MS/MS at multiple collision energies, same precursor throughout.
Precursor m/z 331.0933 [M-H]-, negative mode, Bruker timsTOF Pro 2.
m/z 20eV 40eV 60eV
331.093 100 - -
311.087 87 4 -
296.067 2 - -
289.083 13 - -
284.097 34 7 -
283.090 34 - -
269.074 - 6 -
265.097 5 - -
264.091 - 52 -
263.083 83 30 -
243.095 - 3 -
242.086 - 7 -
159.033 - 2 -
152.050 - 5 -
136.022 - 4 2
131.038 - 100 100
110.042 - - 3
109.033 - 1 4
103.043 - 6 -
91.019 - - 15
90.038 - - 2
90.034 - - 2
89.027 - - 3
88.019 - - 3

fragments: 311.087 C17H15N2O2S-; 289.083 C15H14FN2OS-; 284.097 C16H13FN2O2-; 283.090 C16H15N2OS-; 264.091 C16H12N2O2-; 263.083 C16H11N2O2-
formula: C17H17FN2O2S
smiles: CSCc1ccc(NC(=O)c2ccc(F)c(NC(C)=O)c2)cc1
